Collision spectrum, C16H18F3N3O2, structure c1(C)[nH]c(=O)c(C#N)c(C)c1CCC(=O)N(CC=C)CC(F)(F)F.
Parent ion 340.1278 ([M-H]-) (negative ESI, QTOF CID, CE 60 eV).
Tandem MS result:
strong (>30%): 68.9958 [CF3-] 78.0344 [C5H4N-] 98.0408 [C5H5FN-] 120.0449 [C7H6NO-] 159.0556 [C9H7N2O-] 160.0642 [C9H8N2O-]
medium (5-30%): 92.0500 [C6H6N-] 173.0704 [C10H9N2O-]
CCS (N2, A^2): 170.8
